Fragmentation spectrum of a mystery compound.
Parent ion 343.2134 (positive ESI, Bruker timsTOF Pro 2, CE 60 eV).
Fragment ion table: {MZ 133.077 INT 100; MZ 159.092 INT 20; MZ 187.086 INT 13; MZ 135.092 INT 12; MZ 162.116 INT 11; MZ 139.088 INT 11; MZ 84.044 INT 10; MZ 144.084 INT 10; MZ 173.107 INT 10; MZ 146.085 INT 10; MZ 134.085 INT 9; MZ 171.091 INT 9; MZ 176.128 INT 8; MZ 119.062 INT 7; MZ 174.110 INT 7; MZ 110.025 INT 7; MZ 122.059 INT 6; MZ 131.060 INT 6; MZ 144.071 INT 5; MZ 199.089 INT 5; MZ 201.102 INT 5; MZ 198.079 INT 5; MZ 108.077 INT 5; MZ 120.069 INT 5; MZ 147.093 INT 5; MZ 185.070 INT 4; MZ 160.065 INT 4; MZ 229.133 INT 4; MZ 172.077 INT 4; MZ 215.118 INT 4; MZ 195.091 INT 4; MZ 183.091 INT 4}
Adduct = [M+H]+
Formula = C19H26N4O2
Smiles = CC1CN(C)c2ccccc2N(C(=O)C2CC(=O)N(C3CNC3)C2)C1
